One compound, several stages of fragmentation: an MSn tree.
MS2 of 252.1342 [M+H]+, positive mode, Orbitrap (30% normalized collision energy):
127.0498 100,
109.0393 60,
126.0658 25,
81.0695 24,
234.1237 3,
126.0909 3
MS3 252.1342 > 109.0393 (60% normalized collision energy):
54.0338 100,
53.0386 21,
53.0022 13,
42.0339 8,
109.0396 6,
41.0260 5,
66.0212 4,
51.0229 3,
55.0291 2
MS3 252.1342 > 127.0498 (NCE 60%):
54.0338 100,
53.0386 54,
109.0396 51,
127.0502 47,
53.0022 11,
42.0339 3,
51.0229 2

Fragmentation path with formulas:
C12H18N3O3+ -(C7H13NO2)-> C5H5N2O+
FORMULA: C12H17N3O3
SMILES: Cc1cc(C(=O)NC2CCC(C(=O)O)CC2)n[nH]1
